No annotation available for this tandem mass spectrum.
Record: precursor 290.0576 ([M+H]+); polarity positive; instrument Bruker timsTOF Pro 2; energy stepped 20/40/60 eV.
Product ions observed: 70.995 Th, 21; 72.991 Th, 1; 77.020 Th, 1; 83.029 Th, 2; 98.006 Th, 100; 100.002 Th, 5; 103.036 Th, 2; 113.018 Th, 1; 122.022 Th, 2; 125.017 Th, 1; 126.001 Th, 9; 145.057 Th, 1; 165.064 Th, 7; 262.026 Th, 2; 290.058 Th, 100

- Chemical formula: C11H10F3N3OS
- Any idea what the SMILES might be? FC(F)(F)C1(c2noc(Cc3cscn3)n2)CCC1
- Substance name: 5-[(1,3-thiazol-4-yl)methyl]-3-[1-(trifluoromethyl)cyclobutyl]-1,2,4-oxadiazole
